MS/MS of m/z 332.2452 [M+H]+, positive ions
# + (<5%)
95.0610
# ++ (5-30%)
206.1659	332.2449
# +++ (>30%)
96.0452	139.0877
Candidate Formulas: C18H29N5O (+2.2 ppm), C16H34N3O2P (-2.8 ppm), C17H34ClN3O (-3.4 ppm), C15H33N5OS (-8.0 ppm); 8 CHNOPSFCl formulas within 10 ppm
Formula: C18H29N5O
Smiles: CCN1CCCC(CN(C)Cc2ncc(C)o2)C1c1cnn(C)c1
Instrument: Bruker timsTOF Pro 2
Collision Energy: stepped 20/40/60 eV
Ccs: 178.7
